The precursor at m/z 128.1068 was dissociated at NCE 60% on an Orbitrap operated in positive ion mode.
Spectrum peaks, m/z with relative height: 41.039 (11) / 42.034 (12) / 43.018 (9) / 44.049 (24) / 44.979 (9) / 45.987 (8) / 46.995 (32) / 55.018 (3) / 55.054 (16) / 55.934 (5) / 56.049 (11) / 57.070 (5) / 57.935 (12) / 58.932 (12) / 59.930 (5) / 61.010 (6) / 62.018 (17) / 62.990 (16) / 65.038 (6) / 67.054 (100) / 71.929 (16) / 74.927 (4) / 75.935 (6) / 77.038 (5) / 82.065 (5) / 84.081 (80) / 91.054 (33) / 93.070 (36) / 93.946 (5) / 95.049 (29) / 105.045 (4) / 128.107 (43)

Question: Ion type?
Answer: [M+H]+
Question: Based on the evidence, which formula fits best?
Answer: C7H13NO
Question: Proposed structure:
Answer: OC1CC2CCC(C1)N2
Question: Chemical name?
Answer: Nortropine
Question: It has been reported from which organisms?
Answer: Morus alba, Forsythia koreana
